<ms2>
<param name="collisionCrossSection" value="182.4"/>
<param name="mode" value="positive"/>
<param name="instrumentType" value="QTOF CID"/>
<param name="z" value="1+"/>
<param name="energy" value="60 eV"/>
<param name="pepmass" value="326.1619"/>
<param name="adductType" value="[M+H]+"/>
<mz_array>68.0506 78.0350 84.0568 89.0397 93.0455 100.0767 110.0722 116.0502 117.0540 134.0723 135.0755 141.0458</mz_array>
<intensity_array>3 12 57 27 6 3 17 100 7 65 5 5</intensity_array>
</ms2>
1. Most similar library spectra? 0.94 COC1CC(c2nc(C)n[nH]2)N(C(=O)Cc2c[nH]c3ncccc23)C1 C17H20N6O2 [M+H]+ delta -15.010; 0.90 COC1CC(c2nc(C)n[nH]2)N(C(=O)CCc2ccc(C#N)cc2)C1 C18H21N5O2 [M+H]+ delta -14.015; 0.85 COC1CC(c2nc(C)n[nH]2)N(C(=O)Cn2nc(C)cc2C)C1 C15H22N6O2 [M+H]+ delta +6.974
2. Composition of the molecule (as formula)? C17H19N5O2
3. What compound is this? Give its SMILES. COC1CC(c2nc(C)n[nH]2)N(C(=O)Cc2ccc(C#N)cc2)C1
